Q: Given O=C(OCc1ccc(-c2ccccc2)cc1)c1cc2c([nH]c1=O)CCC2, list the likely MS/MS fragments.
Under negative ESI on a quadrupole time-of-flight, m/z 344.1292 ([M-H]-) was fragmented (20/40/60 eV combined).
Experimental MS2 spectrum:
131.0376 (3, C8H5NO-), 132.0459 (100, C8H6NO-), 176.0358 (57, C9H6NO3-), 177.0430 (73, C9H7NO3-), 300.1402 (26, C21H18NO-), 344.1303 (71, C22H18NO3-)
CCS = 192.1
